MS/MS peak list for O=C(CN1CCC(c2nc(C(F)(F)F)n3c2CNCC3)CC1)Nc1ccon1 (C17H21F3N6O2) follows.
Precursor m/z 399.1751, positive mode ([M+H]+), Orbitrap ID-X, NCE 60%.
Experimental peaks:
287.148[7] "C13H18F3N4+";244.106[26] "C11H13F3N3+";242.090[2] "C11H11F3N3+";201.064[11] "C9H8F3N2+";96.081[4] "C6H10N+";94.065[6] "C6H8N+";70.065[100] "C4H8N+";56.049[4] "C3H6N+";42.034[9] "C2H4N+"
